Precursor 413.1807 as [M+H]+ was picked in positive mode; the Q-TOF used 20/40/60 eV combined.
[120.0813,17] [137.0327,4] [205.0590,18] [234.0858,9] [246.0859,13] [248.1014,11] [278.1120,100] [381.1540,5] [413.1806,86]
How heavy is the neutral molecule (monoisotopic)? 412.1722
Formula: C19H23F3N4O3
Formula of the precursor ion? C19H24F3N4O3+
Q: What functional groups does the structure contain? amide, methoxy, tertiary amine, benzene ring, piperidine, trifluoromethyl
What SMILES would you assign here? COC1(c2nc(CC(F)(F)F)no2)CCN(CC(=O)Nc2cccc(C)c2)CC1
